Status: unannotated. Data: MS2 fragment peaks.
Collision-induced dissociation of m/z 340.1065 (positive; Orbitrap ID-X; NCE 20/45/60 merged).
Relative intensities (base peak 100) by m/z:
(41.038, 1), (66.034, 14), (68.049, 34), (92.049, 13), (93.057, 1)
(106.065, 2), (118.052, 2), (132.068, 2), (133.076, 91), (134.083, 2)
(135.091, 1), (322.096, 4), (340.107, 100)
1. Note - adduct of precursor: [M+H]+
2. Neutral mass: 339.0995
3. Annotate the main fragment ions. 322.096 C16H12F4N3+, 133.076 C8H9N2+, 92.049 C6H6N+
4. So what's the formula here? C16H13F4N3O
5. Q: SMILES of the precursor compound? Cc1cc(C(=O)Nc2cccc(C(F)(F)F)c2F)nc(C2CC2)n1
6. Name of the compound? 2-Cyclopropyl-N-[2-fluoro-3-(trifluoromethyl)phenyl]-6-methylpyrimidine-4-carboxamide
